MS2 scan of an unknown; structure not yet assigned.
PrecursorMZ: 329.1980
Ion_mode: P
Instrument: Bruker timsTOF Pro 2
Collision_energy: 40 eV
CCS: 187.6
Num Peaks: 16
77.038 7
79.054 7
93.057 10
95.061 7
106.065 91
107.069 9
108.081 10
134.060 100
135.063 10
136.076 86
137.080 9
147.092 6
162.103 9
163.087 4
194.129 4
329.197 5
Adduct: [M+H]+
Formula: C18H24N4O2
Smiles: CCc1cncc(C(=O)N2CC(COC)C(c3cnn(C)c3)C2)c1
Name: 3-ethyl-5-[(3S,4R)-3-(methoxymethyl)-4-(1-methyl-1H-pyrazol-4-yl)pyrrolidine-1-carbonyl]pyridine
